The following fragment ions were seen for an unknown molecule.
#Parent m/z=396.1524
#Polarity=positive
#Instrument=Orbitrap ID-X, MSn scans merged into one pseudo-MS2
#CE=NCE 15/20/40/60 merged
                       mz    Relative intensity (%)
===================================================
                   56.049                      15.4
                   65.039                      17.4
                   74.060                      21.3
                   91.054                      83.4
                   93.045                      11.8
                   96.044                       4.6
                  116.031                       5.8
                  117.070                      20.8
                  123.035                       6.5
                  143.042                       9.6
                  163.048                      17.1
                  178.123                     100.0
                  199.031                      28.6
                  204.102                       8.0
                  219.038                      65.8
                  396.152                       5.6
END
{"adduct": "[M+H]+", "formula": "C19H20F3N3O3", "smiles": "O=C(Nc1cccn(CC(F)(F)F)c1=O)N1CCOC(Cc2ccccc2)C1"}
